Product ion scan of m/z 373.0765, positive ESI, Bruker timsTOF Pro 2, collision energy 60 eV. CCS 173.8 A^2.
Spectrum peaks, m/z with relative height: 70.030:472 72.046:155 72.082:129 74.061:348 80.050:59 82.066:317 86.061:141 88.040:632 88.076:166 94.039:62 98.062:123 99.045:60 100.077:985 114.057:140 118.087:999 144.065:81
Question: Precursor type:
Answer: [M+H]+
Question: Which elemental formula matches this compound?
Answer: C15H21BrN2O4
Question: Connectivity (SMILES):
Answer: CC(CNC(=O)N1CCOC(CO)C1)Oc1ccccc1Br
